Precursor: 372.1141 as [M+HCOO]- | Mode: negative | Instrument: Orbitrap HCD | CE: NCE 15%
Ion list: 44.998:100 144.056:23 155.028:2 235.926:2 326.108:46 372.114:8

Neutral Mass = 327.1154
Formula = C16H17N5OS
Fragments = 326.108 C16H16N5OS-
Smiles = O=C(NCCn1cc(-c2ccncc2)cn1)NCc1cccs1
